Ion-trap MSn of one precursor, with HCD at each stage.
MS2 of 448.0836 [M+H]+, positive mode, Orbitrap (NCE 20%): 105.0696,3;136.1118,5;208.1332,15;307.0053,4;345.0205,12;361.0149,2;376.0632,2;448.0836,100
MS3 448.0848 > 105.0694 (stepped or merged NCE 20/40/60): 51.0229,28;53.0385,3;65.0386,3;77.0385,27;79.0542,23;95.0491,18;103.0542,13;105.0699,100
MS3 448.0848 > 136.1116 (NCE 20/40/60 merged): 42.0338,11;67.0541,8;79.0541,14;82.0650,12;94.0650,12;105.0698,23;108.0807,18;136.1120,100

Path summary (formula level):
C18H22BrF3N3O2+ -(C10H13BrF3N3O2)-> C8H9+
C18H22BrF3N3O2+ -(C9H8BrF3N2O2)-> C9H14N+
Elemental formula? C18H21BrF3N3O2
SMILES: CC1OC2(CC3CCC(C2)N3c2ncc(C(F)(F)F)cc2Br)CN(C)C1=O
